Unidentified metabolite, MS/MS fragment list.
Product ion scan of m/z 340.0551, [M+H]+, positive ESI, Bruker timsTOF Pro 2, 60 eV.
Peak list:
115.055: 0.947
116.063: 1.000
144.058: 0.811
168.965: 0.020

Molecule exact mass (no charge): 339.0470. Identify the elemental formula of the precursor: C15H19BrNO3+. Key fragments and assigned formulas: 144.058 C10H8O+; 116.063 C9H8+; 115.055 C9H7+. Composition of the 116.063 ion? C9H8+. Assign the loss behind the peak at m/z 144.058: C5H11BrNO2. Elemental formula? C15H18BrNO3. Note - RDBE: 7. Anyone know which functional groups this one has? ester; amide; methoxy; benzene ring; aryl bromide. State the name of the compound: methyl 2-{[2-(4-bromophenyl)cyclopropyl]formamido}-2-methylpropanoate. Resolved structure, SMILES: COC(=O)C(C)(C)NC(=O)C1CC1c1ccc(Br)cc1.
